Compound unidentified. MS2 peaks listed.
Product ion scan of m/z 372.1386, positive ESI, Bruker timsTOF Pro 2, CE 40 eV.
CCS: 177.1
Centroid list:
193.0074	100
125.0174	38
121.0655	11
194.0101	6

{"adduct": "[M+H]+", "formula": "C19H21N3O3S", "smiles": "COc1ccc(CCC(C)NC(=O)c2cnc3scc(C)n3c2=O)cc1"}
